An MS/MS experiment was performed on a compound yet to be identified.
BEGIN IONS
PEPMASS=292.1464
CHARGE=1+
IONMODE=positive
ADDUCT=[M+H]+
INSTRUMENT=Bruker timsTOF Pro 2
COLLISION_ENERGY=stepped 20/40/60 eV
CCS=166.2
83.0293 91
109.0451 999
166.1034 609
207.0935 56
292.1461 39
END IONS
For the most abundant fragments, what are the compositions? 207.0935 C11H12FN2O+; 166.1034 C10H13FN+; 109.0451 C7H6F+. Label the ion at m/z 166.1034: C10H13FN+. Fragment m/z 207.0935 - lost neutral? C4H7NO. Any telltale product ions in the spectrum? 109.0451 = fluorobenzyl. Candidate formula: C15H18FN3O2. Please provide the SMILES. Cc1cc(NC(=O)C(C)N(C)Cc2ccccc2F)on1.
